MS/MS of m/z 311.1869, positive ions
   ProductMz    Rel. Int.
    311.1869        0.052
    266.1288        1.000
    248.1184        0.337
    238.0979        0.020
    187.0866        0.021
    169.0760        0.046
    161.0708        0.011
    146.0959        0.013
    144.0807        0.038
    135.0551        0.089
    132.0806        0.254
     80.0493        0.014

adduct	[M+H]+
formula	C18H22N4O
neutral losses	C2H7N (dimethylamine or ethylamine) to 266.1288
groups	amide; pyridine; piperidine
smiles	CN(C)C(=O)c1cccnc1N1CCC(c2ccccn2)CC1
instrument	Orbitrap ID-X
collision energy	NCE 30%
